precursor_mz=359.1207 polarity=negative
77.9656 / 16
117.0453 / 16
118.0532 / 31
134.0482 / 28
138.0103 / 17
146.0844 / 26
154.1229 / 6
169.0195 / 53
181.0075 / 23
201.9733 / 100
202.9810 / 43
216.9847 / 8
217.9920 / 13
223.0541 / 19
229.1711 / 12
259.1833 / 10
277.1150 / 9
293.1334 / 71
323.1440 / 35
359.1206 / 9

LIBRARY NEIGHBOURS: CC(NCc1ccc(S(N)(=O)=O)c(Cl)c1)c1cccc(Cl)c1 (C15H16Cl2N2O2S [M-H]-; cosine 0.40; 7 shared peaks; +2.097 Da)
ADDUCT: [M-H]-
CANDIDATE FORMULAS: C16H25ClN2O3S (+1.5 ppm), C20H22FO3P (-3.0 ppm), C12H29N2O4PS2 (-7.4 ppm), C11H23ClF2N6OS (-8.6 ppm), C15H24ClF3O4 (-9.8 ppm); 98 CHNOPSFCl formulas within 10 ppm
FORMULA: C16H25ClN2O3S
FRAGMENTS: 323.1440 C16H23N2O3S-, 293.1334 C15H21N2O2S-, 277.1150 C12H22ClN2OS-, 223.0541 C10H11N2O2S-, 201.9733 C7H5ClNO2S-, 181.0075 C7H5N2O2S-, 138.0103 C7H5ClN-, 77.9656 NO2S-
SMILES: C(NC(C)(CO)C1CCCCC1)c1ccc(S(N)(=O)=O)c(Cl)c1
NAME: 2-chloro-4-{[(2-cyclohexyl-1-hydroxypropan-2-yl)amino]methyl}benzene-1-sulfonamide
INSTRUMENT: Bruker timsTOF Pro 2
COLLISION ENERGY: 40 eV
CCS: 190.0
